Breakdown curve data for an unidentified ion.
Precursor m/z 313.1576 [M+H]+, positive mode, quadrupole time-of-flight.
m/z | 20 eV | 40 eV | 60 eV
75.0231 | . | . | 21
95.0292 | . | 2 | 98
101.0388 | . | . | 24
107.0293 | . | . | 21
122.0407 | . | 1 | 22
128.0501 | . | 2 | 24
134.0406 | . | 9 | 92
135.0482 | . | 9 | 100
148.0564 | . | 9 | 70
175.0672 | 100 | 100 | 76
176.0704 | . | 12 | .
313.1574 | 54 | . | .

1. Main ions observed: 175.0672 C10H8FN2+, 128.0501 C9H6N+, 95.0292 C6H4F+, 75.0231 C6H3+
2. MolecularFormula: C16H17FN6
3. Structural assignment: Fc1cccc(-n2ccc(CNC3CCc4ncnn4C3)n2)c1
